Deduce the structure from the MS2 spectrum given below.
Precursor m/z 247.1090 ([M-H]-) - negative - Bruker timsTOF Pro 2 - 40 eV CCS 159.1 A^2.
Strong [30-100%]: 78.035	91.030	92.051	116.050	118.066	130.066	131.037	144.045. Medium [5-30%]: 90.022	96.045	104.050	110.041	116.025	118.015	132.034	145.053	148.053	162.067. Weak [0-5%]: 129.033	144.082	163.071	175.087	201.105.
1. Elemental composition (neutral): C13H16N2O3
2. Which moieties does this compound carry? carboxylic acid; amide; pyridine
3. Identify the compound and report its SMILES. CC(C(=O)O)N(C)C(=O)C1CC1c1cccnc1
